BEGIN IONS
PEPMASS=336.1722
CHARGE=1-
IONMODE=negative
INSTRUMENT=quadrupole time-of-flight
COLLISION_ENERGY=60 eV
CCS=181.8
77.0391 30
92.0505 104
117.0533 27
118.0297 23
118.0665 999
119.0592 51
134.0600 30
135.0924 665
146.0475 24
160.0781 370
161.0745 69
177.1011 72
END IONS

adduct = [M-H]-
formula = C20H23N3O2
smiles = CC(=O)Nc1cccc(C(C)NC(=O)NC2CCc3ccccc32)c1
name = N-[3-(1-{[(2,3-dihydro-1H-inden-1-yl)carbamoyl]amino}ethyl)phenyl]acetamide
